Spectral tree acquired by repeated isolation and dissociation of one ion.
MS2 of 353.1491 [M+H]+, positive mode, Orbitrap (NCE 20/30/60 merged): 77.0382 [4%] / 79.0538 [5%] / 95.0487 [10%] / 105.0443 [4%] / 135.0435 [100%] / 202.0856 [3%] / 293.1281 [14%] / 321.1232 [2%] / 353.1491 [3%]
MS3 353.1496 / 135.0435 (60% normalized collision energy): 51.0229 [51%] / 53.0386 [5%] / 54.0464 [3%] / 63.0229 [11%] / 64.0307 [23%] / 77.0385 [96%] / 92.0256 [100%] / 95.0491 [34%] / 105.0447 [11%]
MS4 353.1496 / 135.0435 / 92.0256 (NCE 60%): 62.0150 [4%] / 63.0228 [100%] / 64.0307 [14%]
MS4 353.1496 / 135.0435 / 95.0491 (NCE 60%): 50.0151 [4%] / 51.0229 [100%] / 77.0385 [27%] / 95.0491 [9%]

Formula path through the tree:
C20H21N2O4+, minus C12H14N2O2 gives C8H7O2+, minus C2H3O gives C6H4O+
C20H21N2O4+, minus C12H14N2O2 gives C8H7O2+, minus C2O gives C6H7O+
1. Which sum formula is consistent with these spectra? C20H20N2O4
2. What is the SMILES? COC(=O)C(Cc1c[nH]c2ccccc12)NC(=O)c1ccccc1OC
